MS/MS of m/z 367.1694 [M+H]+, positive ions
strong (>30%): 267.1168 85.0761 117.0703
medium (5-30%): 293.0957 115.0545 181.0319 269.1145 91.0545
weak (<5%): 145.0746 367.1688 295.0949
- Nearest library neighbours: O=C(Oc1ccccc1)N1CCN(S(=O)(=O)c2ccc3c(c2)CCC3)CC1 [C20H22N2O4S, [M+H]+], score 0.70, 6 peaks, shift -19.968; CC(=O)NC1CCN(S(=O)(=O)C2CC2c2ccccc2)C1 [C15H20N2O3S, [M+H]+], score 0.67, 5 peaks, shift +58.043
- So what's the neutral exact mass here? 366.1613
- Which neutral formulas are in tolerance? C18H26N2O4S (+2.2 ppm), C8H25ClF2N10S (-5.4 ppm), C10H23ClN10O3 (-6.0 ppm); 76 CHNOPSFCl formulas within 10 ppm
- Formula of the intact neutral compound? C18H26N2O4S
- Substructures: sulfonamide, carbamate, benzene ring, piperazine
- Inferred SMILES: CC(C)COC(=O)N1CCN(S(=O)(=O)c2ccc3c(c2)CCC3)CC1
- Name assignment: 2-methylpropyl 4-(2,3-dihydro-1H-indene-5-sulfonyl)piperazine-1-carboxylate
- Instrument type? Bruker timsTOF Pro 2
- Energy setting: 20/40/60 eV combined
- CCS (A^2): 187.6
